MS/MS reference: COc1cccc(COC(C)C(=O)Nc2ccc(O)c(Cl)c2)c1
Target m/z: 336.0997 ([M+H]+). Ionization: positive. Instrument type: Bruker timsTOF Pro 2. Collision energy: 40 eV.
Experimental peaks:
| Product m/z | INTENSITY (%) | Ion |
| ---: | ---: | ---: |
| 156.022 | 100 | C7H7ClNO+ |
| 147.068 | 4 | C9H9NO+ |
| 121.065 | 97 | C8H9O+ |
| 91.055 | 17 | C7H7+ |
| 77.039 | 5 | C6H5+ |
